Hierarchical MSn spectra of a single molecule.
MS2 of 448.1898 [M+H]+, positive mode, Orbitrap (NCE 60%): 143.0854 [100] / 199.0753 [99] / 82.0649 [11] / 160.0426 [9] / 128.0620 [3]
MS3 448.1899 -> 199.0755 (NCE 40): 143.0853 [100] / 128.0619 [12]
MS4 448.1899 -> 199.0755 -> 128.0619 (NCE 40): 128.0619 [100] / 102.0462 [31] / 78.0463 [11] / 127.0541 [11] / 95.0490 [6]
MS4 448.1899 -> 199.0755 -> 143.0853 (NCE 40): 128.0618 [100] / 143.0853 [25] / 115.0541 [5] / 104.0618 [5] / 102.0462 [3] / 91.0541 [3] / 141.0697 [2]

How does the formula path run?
C22H30N3O5S+ -(C9H19N3O3S)-> C13H11O2+ -(C3H3O2)-> C10H8+
C22H30N3O5S+ -(C9H19N3O3S)-> C13H11O2+ -(C2O2)-> C11H11+
Which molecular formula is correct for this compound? C22H29N3O5S. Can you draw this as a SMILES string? CCc1ccc(-c2ccc(C(=O)N(CC(=O)NC)CC3CCN(S(C)(=O)=O)C3)o2)cc1.
